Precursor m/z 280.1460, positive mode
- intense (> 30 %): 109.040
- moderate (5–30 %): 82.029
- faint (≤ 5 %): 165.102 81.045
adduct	[M+H-NH3]+
formula	C14H21FN4O2
fragments	109.040 C5H5N2O+; 82.029 C4H4NO+
smiles	Cc1c(C(=O)N2CC(F)CC2C(N)=O)cnn1CC(C)C
instrument	Bruker timsTOF Pro 2
collision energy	60 eV
ccs	163.7
